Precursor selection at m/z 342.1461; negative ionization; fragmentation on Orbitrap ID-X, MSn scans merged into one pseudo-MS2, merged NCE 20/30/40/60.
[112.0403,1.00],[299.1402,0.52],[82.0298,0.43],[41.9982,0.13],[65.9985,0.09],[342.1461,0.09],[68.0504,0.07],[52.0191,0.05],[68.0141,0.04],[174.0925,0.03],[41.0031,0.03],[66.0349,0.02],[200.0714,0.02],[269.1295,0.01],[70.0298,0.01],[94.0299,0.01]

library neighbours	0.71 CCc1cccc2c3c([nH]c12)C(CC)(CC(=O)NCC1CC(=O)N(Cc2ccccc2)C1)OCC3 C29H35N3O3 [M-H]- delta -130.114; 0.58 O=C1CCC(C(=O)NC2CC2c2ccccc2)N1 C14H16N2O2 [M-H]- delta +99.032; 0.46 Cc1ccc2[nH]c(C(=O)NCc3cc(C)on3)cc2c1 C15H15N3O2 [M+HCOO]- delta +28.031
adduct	[M-H]-
formula	C18H21N3O4
rdbe	10
groups	amide, alcohol, benzene ring, pyrimidine
smiles	O=C(NCc1cn(CCO)c(=O)[nH]c1=O)c1ccc2c(c1)CCCC2
